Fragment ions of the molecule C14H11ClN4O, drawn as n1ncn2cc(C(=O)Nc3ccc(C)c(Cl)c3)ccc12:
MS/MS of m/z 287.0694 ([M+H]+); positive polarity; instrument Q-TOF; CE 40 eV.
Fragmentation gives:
intense (above 30% of base peak) at m/z 118.0404 [C6H4N3+], 119.0482 [C8H7O+], 120.0560 [C6H6N3+].
moderate (5-30%) at m/z 93.0451, 140.0265 [C7H7ClN+], 146.0354 [C7H4N3O+], 227.0375, 287.0706 [C14H12ClN4O+].
CCS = 169.5
